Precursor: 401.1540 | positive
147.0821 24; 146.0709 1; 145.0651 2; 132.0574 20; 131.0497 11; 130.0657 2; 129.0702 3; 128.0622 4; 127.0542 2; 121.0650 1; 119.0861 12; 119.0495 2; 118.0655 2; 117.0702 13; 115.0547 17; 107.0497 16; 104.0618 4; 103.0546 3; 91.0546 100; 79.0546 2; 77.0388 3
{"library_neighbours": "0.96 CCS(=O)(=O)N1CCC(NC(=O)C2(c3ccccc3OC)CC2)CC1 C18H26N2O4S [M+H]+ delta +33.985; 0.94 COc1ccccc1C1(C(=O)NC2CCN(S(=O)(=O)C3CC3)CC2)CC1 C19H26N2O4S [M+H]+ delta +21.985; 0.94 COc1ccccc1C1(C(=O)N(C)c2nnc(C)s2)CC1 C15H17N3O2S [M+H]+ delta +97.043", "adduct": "[M+H]+", "formula": "C21H24N2O4S", "fragments": "147.0821 C10H11O+; 132.0574 C9H8O+; 115.0547 C9H7+; 107.0497 C7H7O+; 91.0546 C7H7+", "smiles": "COc1ccccc1C1(C(=O)N2CCN(S(C)(=O)=O)c3ccccc3C2)CC1", "instrument": "Bruker timsTOF Pro 2", "collision_energy": "60 eV", "ccs": "187.5"}
